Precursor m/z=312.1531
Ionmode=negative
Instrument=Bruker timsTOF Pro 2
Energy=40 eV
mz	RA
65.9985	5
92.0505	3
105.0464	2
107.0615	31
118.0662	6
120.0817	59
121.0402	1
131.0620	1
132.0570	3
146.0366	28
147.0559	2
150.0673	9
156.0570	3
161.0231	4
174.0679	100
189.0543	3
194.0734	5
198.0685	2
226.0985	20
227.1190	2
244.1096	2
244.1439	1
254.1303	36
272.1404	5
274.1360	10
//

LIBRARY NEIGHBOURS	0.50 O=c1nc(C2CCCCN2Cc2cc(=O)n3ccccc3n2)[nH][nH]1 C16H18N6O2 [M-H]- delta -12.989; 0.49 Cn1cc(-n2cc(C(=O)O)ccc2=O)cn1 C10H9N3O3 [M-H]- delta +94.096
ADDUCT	[M-H]-
CANDIDATE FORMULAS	C15H21F2N3O2 (+0.6 ppm), C12H28ClN3O2S (+4.2 ppm), C11H28N3O3PS (+4.7 ppm); 27 CHNOPSFCl formulas within 10 ppm
FORMULA	C15H21F2N3O2
FRAGMENTS	274.1360 C15H17FN3O-, 254.1303 C15H16N3O-, 107.0615 C6H7N2-
NAME	N-[2,2-difluoro-2-(1-hydroxycyclohexyl)ethyl]-1H,4H,5H,6H-cyclopenta[c]pyrazole-3-carboxamide
SMILES	O=C(NCC(F)(F)C1(O)CCCCC1)c1n[nH]c2c1CCC2
